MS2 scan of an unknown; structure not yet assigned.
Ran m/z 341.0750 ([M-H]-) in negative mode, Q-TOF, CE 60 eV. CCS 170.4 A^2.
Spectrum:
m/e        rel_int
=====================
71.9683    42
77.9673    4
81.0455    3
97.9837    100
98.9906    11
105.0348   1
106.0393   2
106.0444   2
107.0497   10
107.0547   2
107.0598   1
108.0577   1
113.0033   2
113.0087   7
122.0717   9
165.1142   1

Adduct [M-H]- -> M = 341.0750 + 1.0073 = 342.0823 Da
Neutral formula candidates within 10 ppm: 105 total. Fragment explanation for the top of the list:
C13H18N4O3S2 +0.7 ppm, 100%
C10H19FN4O4S2 -2.6 ppm, 99%
C8H13F3N8O2S -3.4 ppm, 99%
C10H16F2N4O5S +3.9 ppm, 99%
Selected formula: C13H18N4O3S2 (error +0.7 ppm, RDBE 7).
Assign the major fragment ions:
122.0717 C6H8N3-, loss of C7H9NO3S2
81.0455 C4H5N2-, loss of C9H12N2O3S2
77.9673 NO2S-, loss of C13H17N3OS
Structural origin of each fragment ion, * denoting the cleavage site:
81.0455 *C(*)c1ncc[nH]1
Confirmed: COc1ccsc1S(=O)(=O)N1CCN(C)C(c2ncc[nH]2)C1 (C13H18N4O3S2).
Stereochemistry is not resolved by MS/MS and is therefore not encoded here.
